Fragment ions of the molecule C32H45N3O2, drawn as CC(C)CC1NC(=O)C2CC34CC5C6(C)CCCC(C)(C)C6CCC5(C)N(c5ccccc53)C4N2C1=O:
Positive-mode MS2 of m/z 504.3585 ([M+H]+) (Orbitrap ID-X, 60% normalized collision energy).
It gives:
67.054[59] / 69.070[100] / 81.070[231] / 93.070[85] / 95.085[214] / 107.085[105] / 109.101[128] / 121.101[91] / 123.116[74] / 130.065[999] / 135.117[61] / 144.081[420] / 149.132[77] / 156.080[54] / 157.076[52] / 171.092[57] / 182.060[62] / 196.112[51] / 199.087[71] / 210.128[77]
